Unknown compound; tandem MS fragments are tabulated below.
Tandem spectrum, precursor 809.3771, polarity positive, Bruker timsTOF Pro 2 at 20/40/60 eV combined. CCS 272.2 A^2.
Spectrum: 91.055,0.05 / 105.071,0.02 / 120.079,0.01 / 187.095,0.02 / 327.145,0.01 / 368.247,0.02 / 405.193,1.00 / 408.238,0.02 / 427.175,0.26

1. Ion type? [2M+H]+
2. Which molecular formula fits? C23H24N4O3
3. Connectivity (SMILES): O=C(Cc1noc(C2CC(=O)N(Cc3ccccc3)C2)n1)NCCc1ccccc1
